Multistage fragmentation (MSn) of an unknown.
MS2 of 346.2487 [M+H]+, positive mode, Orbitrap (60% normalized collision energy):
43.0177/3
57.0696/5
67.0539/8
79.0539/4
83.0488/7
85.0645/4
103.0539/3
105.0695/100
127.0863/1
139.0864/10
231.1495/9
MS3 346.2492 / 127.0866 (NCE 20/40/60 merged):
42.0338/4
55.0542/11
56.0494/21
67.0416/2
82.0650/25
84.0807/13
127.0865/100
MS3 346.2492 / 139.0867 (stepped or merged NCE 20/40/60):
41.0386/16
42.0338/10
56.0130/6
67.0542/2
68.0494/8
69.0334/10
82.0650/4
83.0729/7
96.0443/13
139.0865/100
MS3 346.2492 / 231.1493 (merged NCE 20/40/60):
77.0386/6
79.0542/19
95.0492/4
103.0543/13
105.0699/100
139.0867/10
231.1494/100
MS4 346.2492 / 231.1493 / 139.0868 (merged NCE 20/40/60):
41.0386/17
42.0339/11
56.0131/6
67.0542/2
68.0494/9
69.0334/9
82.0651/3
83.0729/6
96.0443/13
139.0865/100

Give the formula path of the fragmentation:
C20H32N3O2+, minus C14H21NO gives C6H11N2O+
C20H32N3O2+, minus C13H21NO gives C7H11N2O+
C20H32N3O2+, minus C6H13NO gives C14H19N2O+, minus C7H8 gives C7H11N2O+
From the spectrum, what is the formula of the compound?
C20H31N3O2
Assigned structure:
CN(C(=O)NCC1CCN(CCc2ccccc2)C1)C1CCOCC1
